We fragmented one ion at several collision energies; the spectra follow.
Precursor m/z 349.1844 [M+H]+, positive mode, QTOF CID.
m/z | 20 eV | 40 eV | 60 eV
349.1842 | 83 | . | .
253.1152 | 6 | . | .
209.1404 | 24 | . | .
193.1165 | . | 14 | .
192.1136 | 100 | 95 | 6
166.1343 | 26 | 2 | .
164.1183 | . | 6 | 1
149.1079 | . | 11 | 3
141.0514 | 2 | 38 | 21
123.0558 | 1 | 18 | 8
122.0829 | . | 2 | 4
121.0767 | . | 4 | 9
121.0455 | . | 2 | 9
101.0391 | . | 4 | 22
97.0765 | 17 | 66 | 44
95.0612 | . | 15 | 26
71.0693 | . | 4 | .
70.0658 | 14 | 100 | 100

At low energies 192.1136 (C10H14N3O+) dominates the spectrum; 70.0658 (C4H8N+) does so at high energies.
fragments	209.1404 C10H17N4O+; 192.1136 C10H14N3O+; 166.1343 C9H16N3+; 141.0514 C8H7F2+; 123.0558 C6H7N2O+; 101.0391 C8H5+; 97.0765 C5H9N2+; 70.0658 C4H8N+
formula	C18H22F2N4O
smiles	CC(NC(=O)N1CCCC1Cc1ccnn1C)c1cccc(F)c1F
name	(2S)-N-[1-(2,3-difluorophenyl)ethyl]-2-[(1-methyl-1H-pyrazol-5-yl)methyl]pyrrolidine-1-carboxamide
